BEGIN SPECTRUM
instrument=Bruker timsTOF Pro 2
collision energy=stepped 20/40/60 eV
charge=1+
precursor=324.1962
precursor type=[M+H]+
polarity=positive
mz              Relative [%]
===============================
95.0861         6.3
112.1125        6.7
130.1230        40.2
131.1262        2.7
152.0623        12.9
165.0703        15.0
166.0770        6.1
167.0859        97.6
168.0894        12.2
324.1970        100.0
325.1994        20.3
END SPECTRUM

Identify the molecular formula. C21H25NO2. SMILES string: CC1CC(CO)CCN1C(=O)Cc1ccc(-c2ccccc2)cc1.
